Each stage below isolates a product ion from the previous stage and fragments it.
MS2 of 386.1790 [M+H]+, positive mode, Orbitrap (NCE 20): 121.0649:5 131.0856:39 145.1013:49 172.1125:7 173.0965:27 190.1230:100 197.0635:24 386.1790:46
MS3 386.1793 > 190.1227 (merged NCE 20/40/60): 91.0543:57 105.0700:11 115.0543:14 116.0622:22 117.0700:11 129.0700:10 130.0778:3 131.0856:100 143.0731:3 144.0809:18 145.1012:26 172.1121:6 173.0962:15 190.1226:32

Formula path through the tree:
C22H28NO3S+ -(C10H12O2S)-> C12H16NO+
formula: C22H27NO3S
smiles: c1(C(C)NC(=O)C2(c3cccc(C)c3)CCC2)ccc(S(=O)(=O)CC)cc1
